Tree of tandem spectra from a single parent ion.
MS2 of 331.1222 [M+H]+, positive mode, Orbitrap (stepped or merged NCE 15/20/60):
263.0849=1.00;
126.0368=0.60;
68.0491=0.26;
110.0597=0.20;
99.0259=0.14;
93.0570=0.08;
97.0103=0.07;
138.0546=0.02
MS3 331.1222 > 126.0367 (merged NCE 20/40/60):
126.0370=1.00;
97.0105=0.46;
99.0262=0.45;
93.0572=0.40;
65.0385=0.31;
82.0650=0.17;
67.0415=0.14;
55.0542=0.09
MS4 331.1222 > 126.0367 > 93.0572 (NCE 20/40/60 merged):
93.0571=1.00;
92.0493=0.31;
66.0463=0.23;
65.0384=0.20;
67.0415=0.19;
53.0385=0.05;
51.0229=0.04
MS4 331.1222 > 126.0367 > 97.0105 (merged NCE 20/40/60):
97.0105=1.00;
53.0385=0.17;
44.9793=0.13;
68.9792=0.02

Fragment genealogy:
C16H19N4O2S+ -(C10H11N3O2)-> C6H8NS+ -(HS)-> C6H7N+
C16H19N4O2S+ -(C10H11N3O2)-> C6H8NS+ -(CH3N)-> C5H5S+
1. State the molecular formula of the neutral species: C16H18N4O2S
2. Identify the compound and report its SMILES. Cc1noc(C)c1CC(=O)NCC(c1cccs1)n1cccn1
